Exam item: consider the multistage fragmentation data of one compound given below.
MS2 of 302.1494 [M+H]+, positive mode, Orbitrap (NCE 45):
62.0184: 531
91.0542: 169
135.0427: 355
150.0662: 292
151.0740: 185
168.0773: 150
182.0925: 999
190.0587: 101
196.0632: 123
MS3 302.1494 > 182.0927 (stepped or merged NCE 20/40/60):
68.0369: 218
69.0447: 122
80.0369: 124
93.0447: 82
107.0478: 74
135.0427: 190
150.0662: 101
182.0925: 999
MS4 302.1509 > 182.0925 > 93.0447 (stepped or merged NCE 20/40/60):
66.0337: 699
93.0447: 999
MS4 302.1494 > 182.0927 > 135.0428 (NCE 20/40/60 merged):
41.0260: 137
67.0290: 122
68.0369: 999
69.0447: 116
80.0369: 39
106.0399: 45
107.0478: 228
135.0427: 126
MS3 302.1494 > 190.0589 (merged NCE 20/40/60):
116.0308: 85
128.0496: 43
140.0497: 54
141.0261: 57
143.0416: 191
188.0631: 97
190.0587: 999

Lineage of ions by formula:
C16H20N3O3+ -(C8H8O)-> C8H12N3O2+ -(C3H7NO2)-> C5H5N2+
C16H20N3O3+ -(C8H8O)-> C8H12N3O2+ -(C2H7O)-> C6H5N3O+
Question: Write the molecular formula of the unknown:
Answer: C16H19N3O3
Question: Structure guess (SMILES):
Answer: COCc1nc(OC)cc(N2CC(O)(c3ccccc3)C2)n1
